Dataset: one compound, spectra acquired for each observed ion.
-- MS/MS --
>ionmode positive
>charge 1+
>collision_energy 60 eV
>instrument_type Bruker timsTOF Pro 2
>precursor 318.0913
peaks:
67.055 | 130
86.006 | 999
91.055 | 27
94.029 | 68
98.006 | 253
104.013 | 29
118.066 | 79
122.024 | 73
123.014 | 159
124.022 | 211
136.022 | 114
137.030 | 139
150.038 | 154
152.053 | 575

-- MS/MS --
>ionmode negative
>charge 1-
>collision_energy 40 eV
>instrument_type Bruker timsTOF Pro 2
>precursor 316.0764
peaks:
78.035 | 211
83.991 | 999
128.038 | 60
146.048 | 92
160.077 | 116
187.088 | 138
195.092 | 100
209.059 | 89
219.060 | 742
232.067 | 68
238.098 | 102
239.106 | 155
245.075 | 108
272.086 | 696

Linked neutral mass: 317.0840 from 318.0913 as [M+H]+; 317.0837 from 316.0764 as [M-H]-
Molecular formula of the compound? C15H15N3O3S. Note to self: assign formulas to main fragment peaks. from the [M+H]+ precursor, 152.053 C8H10NS+, 124.022 C6H6NS+, 123.014 C6H5NS+, 98.006 C4H4NS+, 86.006 C3H4NS+. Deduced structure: O=C(O)c1cccc(C(=O)NC2(c3nccs3)CCCC2)n1.
